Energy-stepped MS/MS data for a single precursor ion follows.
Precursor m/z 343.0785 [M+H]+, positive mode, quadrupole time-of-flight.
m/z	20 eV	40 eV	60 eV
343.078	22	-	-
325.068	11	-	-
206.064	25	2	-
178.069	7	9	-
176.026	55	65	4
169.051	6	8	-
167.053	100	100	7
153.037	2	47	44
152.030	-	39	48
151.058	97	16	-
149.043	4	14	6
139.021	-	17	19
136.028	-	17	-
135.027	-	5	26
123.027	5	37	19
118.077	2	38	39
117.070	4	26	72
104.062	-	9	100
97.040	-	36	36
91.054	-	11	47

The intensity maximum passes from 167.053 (C9H11OS+) at low energy to 104.062 (C8H8+) at high energy.
What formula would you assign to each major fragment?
325.068 C14H17N2O3S2+, 167.053 C9H11OS+, 153.037 C8H9OS+, 152.030 C8H8OS+, 151.058 C9H11S+, 149.043 C9H9S+, 139.021 C7H7OS+, 135.027 C8H7S+
Which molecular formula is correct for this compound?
C14H18N2O4S2
What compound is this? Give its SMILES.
CC(C)c1ccc(S(=O)Cc2nc(CS(C)(=O)=O)no2)cc1
What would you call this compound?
3-(methanesulfonylmethyl)-5-{[4-(propan-2-yl)benzenesulfinyl]methyl}-1,2,4-oxadiazole
